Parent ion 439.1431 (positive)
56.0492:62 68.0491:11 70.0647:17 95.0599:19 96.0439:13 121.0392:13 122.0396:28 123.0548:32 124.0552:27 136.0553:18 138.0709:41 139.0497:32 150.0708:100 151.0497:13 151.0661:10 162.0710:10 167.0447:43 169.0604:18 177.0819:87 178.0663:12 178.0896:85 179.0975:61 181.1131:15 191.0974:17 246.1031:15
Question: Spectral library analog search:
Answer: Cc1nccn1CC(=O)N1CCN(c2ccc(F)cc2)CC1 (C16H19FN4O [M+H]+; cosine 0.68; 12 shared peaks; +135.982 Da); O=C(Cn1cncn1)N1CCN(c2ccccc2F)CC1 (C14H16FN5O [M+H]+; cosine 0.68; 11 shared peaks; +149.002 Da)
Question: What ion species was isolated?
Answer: [M+H]+
Question: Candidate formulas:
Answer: C13H21F6N6O2P (-2.2 ppm), C23H23N2O5P (+3.1 ppm), C19H23FN4O5S (-3.4 ppm), C20H27ClF3O3P (+4.5 ppm), C14H20F6N4O5 (+4.6 ppm); 130 CHNOPSFCl formulas within 5 ppm
Question: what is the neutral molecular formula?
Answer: C19H23FN4O5S
Question: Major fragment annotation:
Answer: 177.0819 C10H10FN2+; 150.0708 C9H9FN+; 56.0492 C3H6N+
Question: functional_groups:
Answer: ester; amide; aniline nitrogen; sulfonamide; benzene ring; piperazine; aryl fluoride
Question: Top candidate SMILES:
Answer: CCOC(=O)C1=CN(CC(=O)N2CCN(c3ccc(F)cc3)CC2)S(=O)(=O)N=C1C
Question: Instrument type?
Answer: Orbitrap ID-X
Question: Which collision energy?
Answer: NCE 60
